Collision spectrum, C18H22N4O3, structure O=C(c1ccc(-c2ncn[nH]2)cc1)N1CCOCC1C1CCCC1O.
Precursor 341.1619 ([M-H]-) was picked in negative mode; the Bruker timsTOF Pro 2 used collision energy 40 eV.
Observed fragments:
[341.1625, 100] [C18H21N4O3-] | [323.1512, 3] [C18H19N4O2-] | [255.0892, 2] [C13H11N4O2-] | [231.0888, 46] [C11H11N4O2-] | [229.0730, 17] [C11H9N4O2-] | [225.0789, 21] [C12H9N4O-] | [213.0783, 31] [C11H9N4O-] | [199.0676, 2] | [199.0619, 5] [C10H7N4O-] | [198.0931, 2] [C13H12NO-] | [188.0474, 13] | [183.0668, 4] [C10H7N4-] | [172.0517, 17] [C9H6N3O-] | [170.0722, 2] | [157.0645, 10] | [144.0569, 60] [C8H6N3-] | [143.0492, 16] | [109.0656, 5] [C7H9O-] | [83.0500, 2] [C5H7O-].
Ion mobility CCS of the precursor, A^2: 190.3
